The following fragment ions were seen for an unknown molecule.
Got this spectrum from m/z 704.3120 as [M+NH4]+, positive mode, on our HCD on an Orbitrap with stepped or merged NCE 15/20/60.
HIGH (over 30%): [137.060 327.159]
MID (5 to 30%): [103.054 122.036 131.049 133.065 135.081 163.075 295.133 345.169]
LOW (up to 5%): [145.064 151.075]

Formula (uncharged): C32H46O16. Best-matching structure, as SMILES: COc1cc(CC(COC2OC(CO)C(O)C(O)C2O)C(COC2OC(CO)C(O)C(O)C2O)Cc2ccc(O)c(OC)c2)ccc1O. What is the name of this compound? Secoisolariciresinol diglucoside.
